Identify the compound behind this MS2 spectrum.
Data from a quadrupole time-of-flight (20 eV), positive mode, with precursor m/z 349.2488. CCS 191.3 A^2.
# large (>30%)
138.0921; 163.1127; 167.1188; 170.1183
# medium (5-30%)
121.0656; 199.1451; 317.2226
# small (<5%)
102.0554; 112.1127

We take [M+H]+, so the intact neutral weighs 349.2488 - 1.0073 = 348.2415 Da.
Filtering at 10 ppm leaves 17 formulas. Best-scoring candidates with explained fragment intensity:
C20H32N2O3 +0.7 ppm, 98%
C14H33N6O2P +3.6 ppm, 63%
C16H28N8O +8.4 ppm, 76%
m/z 170.1183: C9H16NO2+ (C20H32N2O3); unassigned (C16H28N8O).
Note: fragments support C20H32N2O3 best. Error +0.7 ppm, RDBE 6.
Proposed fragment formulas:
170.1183 C9H16NO2+, loss of C11H17NO
167.1188 C9H15N2O+, loss of C11H18O2
163.1127 C11H15O+, loss of C9H18N2O2
138.0921 C8H12NO+, loss of C12H21NO2
121.0656 C8H9O+, loss of C12H24N2O2
Fragment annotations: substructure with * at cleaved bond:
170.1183 *C(=O)N1CCCC(C)(OC)CC1
167.1188 *CNC(=O)N1CCCC(*)(C)CC1
163.1127 *Cc1ccc(OCCC)cc1C
138.0921 *C(=O)N1CCCC(*)(C)CC1
Solution: 4-methoxy-4-methyl-N-[(2-methyl-4-propoxyphenyl)methyl]azepane-1-carboxamide (C20H32N2O3), SMILES CCCOc1ccc(CNC(=O)N2CCCC(C)(OC)CC2)c(C)c1.
